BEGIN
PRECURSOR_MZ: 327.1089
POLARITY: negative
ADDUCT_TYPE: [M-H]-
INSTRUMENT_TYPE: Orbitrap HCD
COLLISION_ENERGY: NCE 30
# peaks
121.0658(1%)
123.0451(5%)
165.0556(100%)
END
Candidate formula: C15H20O8
Structural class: Organic oxygen compounds > Organooxygen compounds > Carbohydrates and carbohydrate conjugates
What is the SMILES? CC(=O)c1c(C)cc(OC2OC(CO)C(O)C(O)C2O)cc1O
